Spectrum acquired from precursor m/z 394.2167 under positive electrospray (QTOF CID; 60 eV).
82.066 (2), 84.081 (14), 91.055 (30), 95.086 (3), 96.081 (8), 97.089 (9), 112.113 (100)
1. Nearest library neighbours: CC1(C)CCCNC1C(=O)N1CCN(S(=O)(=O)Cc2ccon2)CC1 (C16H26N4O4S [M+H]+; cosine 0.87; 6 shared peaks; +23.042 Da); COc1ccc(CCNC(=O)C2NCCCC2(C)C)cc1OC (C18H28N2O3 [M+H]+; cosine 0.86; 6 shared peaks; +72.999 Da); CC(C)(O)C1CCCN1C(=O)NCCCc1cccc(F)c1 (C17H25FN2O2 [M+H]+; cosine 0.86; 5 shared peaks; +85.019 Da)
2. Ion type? [M+H]+
3. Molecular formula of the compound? C20H31N3O3S
4. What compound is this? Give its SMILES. O=S(=O)(Cc1ccccc1)N1CCC(NC(=O)C2NCCCC2(C)C)CC1
